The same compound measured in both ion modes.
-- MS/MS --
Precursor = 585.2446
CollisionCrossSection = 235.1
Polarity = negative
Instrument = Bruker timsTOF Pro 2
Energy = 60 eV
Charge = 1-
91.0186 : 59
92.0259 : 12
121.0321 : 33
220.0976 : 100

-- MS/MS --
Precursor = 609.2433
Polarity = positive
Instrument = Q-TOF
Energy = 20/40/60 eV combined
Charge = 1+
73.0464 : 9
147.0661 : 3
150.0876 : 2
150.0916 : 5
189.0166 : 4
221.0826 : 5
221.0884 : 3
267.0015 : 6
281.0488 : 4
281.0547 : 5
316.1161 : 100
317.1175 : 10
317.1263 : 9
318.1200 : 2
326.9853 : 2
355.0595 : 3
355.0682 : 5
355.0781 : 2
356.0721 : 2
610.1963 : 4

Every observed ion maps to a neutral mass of 293.1259 from 585.2446 as [2M-H]-, 293.1270 from 609.2433 as [2M+Na]+.
Anyone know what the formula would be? C15H19NO5. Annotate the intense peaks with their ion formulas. from the [2M+Na]+ precursor, 316.1161 C15H19NNaO5+; 150.0916 C9H12NO+. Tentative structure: CC(C)CN(CCC(=O)O)C(=O)c1cccc2c1OCO2.
